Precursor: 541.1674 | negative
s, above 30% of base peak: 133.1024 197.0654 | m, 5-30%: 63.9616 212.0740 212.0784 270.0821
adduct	[2M-H]-
neutral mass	271.0878
formula	C12H17NO4S
fragments	212.0740 C10H14NO2S-; 197.0654 C10H13O2S-; 133.1024 C10H13-
smiles	Cc1cc(C)c(C)c(S(=O)(=O)NCC(=O)O)c1C
instrument	Bruker timsTOF Pro 2
collision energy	60 eV
ccs	215.8
